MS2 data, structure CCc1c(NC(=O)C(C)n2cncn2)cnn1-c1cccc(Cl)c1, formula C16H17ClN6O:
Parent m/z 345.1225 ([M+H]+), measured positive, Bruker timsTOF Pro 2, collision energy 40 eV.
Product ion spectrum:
strong (>30%): 248.095 166.041 193.053 80.050
medium (5-30%): 121.076 96.056 231.068
